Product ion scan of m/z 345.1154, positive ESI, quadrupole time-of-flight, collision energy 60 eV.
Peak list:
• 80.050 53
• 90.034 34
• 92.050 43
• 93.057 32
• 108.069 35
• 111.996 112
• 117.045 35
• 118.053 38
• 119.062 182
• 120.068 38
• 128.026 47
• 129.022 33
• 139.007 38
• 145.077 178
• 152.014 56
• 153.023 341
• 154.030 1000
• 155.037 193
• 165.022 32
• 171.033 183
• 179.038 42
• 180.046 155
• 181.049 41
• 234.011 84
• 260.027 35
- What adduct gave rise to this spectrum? [M+H]+
- What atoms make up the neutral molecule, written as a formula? C14H21ClN4O2S
- Substructures: tertiary amine, aniline nitrogen, sulfonamide, pyridine, piperazine, aryl chloride
- Annotated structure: CCNc1ncc(S(=O)(=O)N2CCN(C3CC3)CC2)cc1Cl
